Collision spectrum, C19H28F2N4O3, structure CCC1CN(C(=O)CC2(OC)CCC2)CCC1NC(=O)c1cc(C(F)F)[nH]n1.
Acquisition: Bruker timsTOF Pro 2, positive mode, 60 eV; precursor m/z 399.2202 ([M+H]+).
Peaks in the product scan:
67.0551:4[C5H7+] 95.0860:11[C7H11+] 97.0089:6 110.0970:4[C7H12N+] 112.1126:11[C7H14N+] 125.0151:9 145.0214:100[C5H3F2N2O+] 155.1187:4[C8H15N2O+]
CCS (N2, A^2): 198.0
